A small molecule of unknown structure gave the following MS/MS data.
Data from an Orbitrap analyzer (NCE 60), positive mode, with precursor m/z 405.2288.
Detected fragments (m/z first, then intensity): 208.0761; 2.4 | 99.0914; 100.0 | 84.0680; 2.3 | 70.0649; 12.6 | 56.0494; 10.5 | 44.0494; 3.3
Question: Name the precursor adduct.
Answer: [M+H]+
Question: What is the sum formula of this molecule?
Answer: C24H28N4O2
Question: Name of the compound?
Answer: N-cyclopentyl-4-[(5-phenyl-1,3-benzoxazol-2-yl)methyl]piperazine-1-carboxamide
Question: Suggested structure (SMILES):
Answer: O=C(NC1CCCC1)N1CCN(Cc2nc3cc(-c4ccccc4)ccc3o2)CC1
